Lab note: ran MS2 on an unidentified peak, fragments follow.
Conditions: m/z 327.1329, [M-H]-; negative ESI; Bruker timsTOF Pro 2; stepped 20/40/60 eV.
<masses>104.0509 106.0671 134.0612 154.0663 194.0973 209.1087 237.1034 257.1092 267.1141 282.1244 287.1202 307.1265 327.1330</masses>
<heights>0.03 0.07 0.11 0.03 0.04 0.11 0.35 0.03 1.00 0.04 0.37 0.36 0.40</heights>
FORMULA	C16H19F3N2O2
SMILES	O=C(Nc1cnc2c(c1)COCC2)C1CCCCC1C(F)(F)F
